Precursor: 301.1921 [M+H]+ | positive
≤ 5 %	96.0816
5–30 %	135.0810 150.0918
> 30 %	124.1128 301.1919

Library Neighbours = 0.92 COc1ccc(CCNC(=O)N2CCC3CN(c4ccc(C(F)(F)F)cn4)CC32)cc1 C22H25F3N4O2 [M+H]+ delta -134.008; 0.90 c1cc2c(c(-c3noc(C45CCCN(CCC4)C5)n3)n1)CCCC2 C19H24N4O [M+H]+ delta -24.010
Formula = C18H24N2O2
Fragments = 150.0918 C9H12NO+, 135.0810 C9H11O+, 124.1128 C8H14N+
Smiles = CCOc1cccc(CNC(=O)c2cc(C)n(CC)c2C)c1
Instrument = Bruker timsTOF Pro 2
Collision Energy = 20 eV
Ccs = 179.5
